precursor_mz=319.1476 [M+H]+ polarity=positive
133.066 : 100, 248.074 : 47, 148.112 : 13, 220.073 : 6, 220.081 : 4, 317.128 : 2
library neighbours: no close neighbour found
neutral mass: 318.1402
formula: C17H22N2O2S
precursor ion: C17H23N2O2S+
fragments: 248.074 C13H14NO2S+, 148.112 C10H14N+, 133.066 C9H9O+
smiles: Cc1ccc(C(=O)N2CSCC2C(=O)N2CCCC2)cc1C
name: 3-(3,4-dimethylbenzoyl)-4-(pyrrolidine-1-carbonyl)-1,3-thiazolidine
instrument: Bruker timsTOF Pro 2
collision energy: 20 eV
ccs: 250.2
